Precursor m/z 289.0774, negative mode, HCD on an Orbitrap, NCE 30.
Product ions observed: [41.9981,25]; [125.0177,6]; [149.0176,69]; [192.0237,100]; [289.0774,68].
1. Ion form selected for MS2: [M-H]-
2. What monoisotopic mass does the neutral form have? 290.0837
3. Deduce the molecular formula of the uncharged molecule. C13H14N4O2S
4. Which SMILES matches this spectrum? NC(=O)C1CCN(C(=O)c2cc(-c3cccs3)[nH]n2)C1
